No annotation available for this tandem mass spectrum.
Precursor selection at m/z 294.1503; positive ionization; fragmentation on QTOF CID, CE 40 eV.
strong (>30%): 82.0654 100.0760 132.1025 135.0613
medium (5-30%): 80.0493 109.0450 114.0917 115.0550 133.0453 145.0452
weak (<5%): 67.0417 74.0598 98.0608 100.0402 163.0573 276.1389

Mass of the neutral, [M+H]+ basis: 294.1503 - 1.0073 = 293.1430 Da
18 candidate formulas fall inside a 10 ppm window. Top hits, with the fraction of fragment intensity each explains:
C16H20FNO3 +1.0 ppm, 99%
C10H21FN5O2P +4.5 ppm, 60%
C19H19NO2 +4.9 ppm, 57%
C16H23NO2S -6.6 ppm, 57%
C14H17F2N5 -7.4 ppm, 63%
Annotation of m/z 132.1025 as C6H14NO2+ requires C16H20FNO3; C14H17F2N5 cannot supply it.
Record: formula C16H20FNO3; mass accuracy +1.0 ppm; RDBE 7; chosen by fragment support.
Main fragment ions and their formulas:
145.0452 C10H6F+, loss of C6H15NO3
135.0613 C9H8F+, loss of C7H13NO3
133.0453 C9H6F+, loss of C7H15NO3
132.1025 C6H14NO2+, loss of C10H7FO
114.0917 C6H12NO+, loss of C10H9FO2
109.0450 C7H6F+, loss of C9H15NO3; fluorobenzyl
100.0760 C5H10NO+, loss of C11H11FO2
82.0654 C5H8N+, loss of C11H13FO3
80.0493 C5H6N+, loss of C11H15FO3
Fragmentation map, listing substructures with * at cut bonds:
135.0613 *CC=Cc1ccc(F)cc1
133.0453 *CC=Cc1ccc(F)cc1
132.1025 *N1CC(OC)CC1CO
114.0917 *CC1CC(OC)CN1*
Compound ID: 4-(4-fluorophenyl)-1-[(2S,4R)-2-(hydroxymethyl)-4-methoxypyrrolidin-1-yl]but-3-en-1-one; molecular formula C16H20FNO3; SMILES COC1CC(CO)N(C(=O)CC=Cc2ccc(F)cc2)C1
